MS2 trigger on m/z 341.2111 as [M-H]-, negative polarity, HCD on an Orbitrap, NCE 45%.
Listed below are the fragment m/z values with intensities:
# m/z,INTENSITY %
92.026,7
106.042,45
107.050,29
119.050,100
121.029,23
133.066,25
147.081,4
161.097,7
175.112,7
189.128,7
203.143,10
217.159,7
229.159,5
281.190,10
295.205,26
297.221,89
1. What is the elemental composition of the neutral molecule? C22H30O3
2. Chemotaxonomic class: Benzene and substituted derivatives / Benzoic acids and derivatives
3. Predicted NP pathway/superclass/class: Polyketides; Aromatic polyketides; Catechols with side chains
4. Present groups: carboxylic acid, phenol, benzene ring, long alkyl chain
5. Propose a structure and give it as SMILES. C=CCC=CCC=CCCCCCCCc1cccc(O)c1C(=O)O
6. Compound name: 2-Hydroxy-6-pentadeca-8,11,14-trienylbenzoic acid
7. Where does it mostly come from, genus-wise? Anacardium
